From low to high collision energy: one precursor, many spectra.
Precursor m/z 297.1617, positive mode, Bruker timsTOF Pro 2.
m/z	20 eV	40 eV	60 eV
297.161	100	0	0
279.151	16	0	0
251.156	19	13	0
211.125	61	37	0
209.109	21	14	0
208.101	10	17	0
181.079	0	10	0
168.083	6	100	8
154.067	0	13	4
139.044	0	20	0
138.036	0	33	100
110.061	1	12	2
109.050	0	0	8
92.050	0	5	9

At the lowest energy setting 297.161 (C15H22FN2O3+) is the base peak; at the highest, 138.036 (C7H5FNO+) is.
What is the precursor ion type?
[M+H]+
Which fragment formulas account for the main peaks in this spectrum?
279.151 C15H20FN2O2+, 251.156 C14H20FN2O+, 211.125 C11H16FN2O+, 209.109 C11H14FN2O+, 208.101 C11H13FN2O+, 168.083 C9H11FNO+, 154.067 C8H9FNO+, 139.044 C7H6FNO+
Formula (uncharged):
C15H21FN2O3
Give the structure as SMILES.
COc1cccc(F)c1N1CCN(C(=O)C(C)(C)O)CC1
Name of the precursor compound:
1-[4-(2-fluoro-6-methoxyphenyl)piperazin-1-yl]-2-hydroxy-2-methylpropan-1-one
